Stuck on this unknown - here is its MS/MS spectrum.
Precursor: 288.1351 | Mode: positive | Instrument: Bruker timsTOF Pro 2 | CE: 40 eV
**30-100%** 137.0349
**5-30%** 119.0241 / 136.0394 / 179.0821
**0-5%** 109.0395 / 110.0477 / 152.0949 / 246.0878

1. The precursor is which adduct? [M+H]+
2. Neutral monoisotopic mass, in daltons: 287.1270
3. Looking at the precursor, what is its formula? C15H18N3O3+
4. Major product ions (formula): 246.0878 C12H12N3O3+; 179.0821 C9H11N2O2+; 137.0349 C6H5N2O2+; 136.0394 C7H6NO2+; 119.0241 C6H3N2O+; 110.0477 C5H6N2O+
5. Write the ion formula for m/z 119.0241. C6H3N2O+
6. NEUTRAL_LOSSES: C3H6 (propene) to 246.0878
7. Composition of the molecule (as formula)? C15H17N3O3
8. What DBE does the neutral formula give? 9
9. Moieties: amide; pyridine
10. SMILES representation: CCCn1cc(NC(=O)c2cc(C3CC3)on2)ccc1=O
11. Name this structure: 5-cyclopropyl-N-(6-oxo-1-propyl-1,6-dihydropyridin-3-yl)-1,2-oxazole-3-carboxamide
